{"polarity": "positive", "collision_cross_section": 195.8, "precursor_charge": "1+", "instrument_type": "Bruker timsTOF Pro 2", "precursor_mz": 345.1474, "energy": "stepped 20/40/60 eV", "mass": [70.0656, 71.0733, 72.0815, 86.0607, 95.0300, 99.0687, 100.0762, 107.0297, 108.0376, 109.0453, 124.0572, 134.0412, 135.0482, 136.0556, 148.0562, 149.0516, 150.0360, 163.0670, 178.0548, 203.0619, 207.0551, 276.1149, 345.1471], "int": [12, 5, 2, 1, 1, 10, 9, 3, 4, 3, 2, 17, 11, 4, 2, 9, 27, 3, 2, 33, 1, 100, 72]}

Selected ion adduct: [M+H]+
Exact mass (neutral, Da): 344.1397
Parent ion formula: C16H18FN6O2+
Annotate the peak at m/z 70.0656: C4H8N+
Diagnostic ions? 109.0453 = fluorobenzyl
Proposed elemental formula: C16H17FN6O2
Structure, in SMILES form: CC1CNCC(c2nc(-c3ccc(Cn4cncn4)c(F)c3)no2)O1
Name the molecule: (2R,6R)-2-(3-{3-fluoro-4-[(1H-1,2,4-triazol-1-yl)methyl]phenyl}-1,2,4-oxadiazol-5-yl)-6-methylmorpholine
